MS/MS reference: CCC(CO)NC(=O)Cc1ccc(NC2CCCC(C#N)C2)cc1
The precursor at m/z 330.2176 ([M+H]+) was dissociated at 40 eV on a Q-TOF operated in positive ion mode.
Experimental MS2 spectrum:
{"ms2": [[69.069,0.03,"C5H9+"],[86.096,0.40,"C5H12N+"],[106.064,0.05,"C7H8N+"],[128.106,0.10],[146.060,0.03,"C9H8NO+"],[156.081,1.00,"C11H10N+"],[213.139,0.33,"C14H17N2+"],[217.097,0.15,"C12H13N2O2+"]]}
CCS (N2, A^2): 181.0
